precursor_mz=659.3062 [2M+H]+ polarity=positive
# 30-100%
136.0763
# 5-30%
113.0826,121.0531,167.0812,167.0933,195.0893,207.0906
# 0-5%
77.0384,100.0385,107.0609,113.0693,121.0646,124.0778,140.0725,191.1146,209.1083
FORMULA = C16H19N5O3
FRAGMENTS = 195.0893 C8H11N4O2+; 167.0933 C7H11N4O+; 136.0763 C8H10NO+
DIAGNOSTIC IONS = 77.0384 = phenyl
SMILES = COc1ccccc1N1CC(C(=O)Nc2nnn(C)c2C)CC1=O
INSTRUMENT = Bruker timsTOF Pro 2
COLLISION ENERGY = 60 eV
CCS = 234.8
